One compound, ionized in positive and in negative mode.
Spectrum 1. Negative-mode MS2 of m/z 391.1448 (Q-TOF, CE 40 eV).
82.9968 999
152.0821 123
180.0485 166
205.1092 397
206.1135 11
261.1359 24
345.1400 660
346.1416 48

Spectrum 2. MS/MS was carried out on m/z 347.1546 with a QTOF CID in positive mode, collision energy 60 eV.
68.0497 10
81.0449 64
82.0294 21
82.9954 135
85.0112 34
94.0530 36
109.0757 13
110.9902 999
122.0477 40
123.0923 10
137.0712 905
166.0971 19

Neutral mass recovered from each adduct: 346.1466 from 391.1448 as [M+HCOO]-, 346.1473 from 347.1546 as [M+H]+.
From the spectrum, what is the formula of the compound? C17H22N4O2S
Main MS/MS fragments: from the [M+H]+ precursor, 137.0712 C7H9N2O+; 122.0477 C6H6N2O+; 110.9902 C5H3OS+; 82.9954 C4H3S+; 81.0449 C4H5N2+
Connectivity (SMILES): c1sccc1C(=O)NC1CCN(C(=O)c2cc(CC)nn2C)CC1
